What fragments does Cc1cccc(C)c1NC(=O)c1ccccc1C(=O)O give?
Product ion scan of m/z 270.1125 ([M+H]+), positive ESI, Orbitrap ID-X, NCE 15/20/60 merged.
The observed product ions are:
HIGH [30-100%]: 122.0962 149.0232. MID [5-30%]: 107.0728 121.0283 105.0697 252.1024 65.0384 79.0540.
